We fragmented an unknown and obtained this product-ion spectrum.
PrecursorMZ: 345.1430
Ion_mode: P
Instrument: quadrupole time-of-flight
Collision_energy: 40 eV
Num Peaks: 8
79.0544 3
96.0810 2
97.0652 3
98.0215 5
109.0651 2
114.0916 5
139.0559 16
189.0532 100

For [M+H]+ the neutral molecule weighs 345.1430 - 1.0073 = 344.1357.
Of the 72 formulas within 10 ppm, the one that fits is C16H19F3N2O3 (+2.8 ppm, RDBE 7).
Sub-formulas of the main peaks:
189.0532 C9H8F3O+, loss of C7H12N2O2
114.0916 C6H12NO+, loss of C10H8F3NO2
98.0215 C2H3F3N+, loss of C14H17NO3
79.0544 C6H7+, loss of C10H13F3N2O3
Which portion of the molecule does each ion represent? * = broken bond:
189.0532 *C(c1ccc(OC)cc1)C(F)(F)F
114.0916 *NC1CC2CCC1O2
98.0215 *NC(*)C(F)(F)F
79.0544 *c1ccc(*)cc1
Assigned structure COc1ccc(C(NC(=O)NC2CC3CCC2O3)C(F)(F)F)cc1; molecular formula C16H19F3N2O3.
